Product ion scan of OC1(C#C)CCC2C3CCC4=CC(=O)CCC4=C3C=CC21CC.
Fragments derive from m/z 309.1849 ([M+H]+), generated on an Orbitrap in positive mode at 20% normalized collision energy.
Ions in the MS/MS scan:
[309.1845, 100] [291.1739, 15] [241.1584, 6] [262.1347, 4] [239.1426, 3] [263.1424, 3] [237.1270, 2]
